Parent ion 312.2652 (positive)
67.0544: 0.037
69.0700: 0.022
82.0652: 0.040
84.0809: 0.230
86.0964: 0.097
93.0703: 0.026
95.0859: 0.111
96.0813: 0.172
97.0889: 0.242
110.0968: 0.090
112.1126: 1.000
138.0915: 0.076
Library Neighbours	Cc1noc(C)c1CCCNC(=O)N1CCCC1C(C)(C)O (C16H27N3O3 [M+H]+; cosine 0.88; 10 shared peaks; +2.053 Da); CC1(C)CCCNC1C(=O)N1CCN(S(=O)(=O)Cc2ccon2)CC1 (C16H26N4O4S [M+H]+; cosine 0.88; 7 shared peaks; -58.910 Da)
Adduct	[M+H]+
Candidate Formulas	C17H33N3O2 (+2.1 ppm), C10H30FN9O (+7.0 ppm), C12H31F2N7 (-9.6 ppm), C15H32F3N3 (+9.9 ppm)
Formula	C17H33N3O2
Smiles	C1CCCN(C(C)(C)CNC(=O)N2CCCC2C(C)(C)O)C1
Instrument	Bruker timsTOF Pro 2
Collision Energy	60 eV
Ccs	177.4
